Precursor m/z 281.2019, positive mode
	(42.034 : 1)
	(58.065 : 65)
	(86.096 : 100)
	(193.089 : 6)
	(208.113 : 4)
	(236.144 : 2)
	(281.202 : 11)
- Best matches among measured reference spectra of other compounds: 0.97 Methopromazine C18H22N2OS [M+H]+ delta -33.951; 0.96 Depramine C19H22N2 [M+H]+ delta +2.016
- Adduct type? [M+H]+
- Monoisotopic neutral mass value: 280.1939
- Which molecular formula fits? C19H24N2
- Indicative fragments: 58.065 = dimethyliminium
- Ring/double-bond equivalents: 9
- So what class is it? Organoheterocyclic compounds > Benzazepines > Dibenzazepines
- Structural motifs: tertiary amine, aniline nitrogen, benzene ring
- Annotated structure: C(CN(C)C)CN1c2ccccc2CCc2ccccc21
- Name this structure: imipramine
- Instrument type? Orbitrap ID-X
- Which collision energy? NCE 20/30/60 merged
